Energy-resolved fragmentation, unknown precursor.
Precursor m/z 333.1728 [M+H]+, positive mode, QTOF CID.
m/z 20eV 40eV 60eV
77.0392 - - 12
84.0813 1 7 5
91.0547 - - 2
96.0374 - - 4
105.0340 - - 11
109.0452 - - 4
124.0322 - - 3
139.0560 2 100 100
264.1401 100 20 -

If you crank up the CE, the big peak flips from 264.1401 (C15H19FNO2+) to 139.0560 (C8H8FO+).
Question: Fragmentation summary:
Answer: 264.1401 C15H19FNO2+, 139.0560 C8H8FO+, 105.0340 C7H5O+
Question: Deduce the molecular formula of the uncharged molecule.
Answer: C17H21FN4O2
Question: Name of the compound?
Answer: 3-(3-fluoro-4-methoxyphenyl)-1-[(2S)-2-[(1H-1,2,3-triazol-1-yl)methyl]pyrrolidin-1-yl]propan-1-one
Question: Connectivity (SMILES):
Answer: COc1ccc(CCC(=O)N2CCCC2Cn2ccnn2)cc1F
